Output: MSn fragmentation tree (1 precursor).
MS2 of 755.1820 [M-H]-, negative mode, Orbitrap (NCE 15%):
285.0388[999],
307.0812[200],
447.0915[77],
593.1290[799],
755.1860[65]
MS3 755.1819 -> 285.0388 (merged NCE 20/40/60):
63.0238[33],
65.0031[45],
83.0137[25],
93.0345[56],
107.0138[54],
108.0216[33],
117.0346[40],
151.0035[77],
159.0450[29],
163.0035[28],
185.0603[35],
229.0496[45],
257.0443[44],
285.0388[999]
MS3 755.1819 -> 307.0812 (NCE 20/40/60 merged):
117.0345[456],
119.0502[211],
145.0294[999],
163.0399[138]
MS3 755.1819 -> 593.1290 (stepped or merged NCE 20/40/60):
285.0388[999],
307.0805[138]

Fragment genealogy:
C36H35O18- -(C21H26O12)-> C15H9O6-
C36H35O18- -(C21H20O11)-> C15H15O7-
C36H35O18- -(C6H10O5)-> C30H25O13-
- Suggest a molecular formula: C36H36O18
- Structural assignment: C1(Oc2cc(O)c3c(=O)c(OC4OC(CO)C(O)C(O)C4OC(=O)C=Cc4ccc(O)cc4)c(-c4ccc(O)cc4)oc3c2)OC(CO)C(O)C(O)C1O
- From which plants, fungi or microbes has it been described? Ononis vaginalis, Allium victorialis
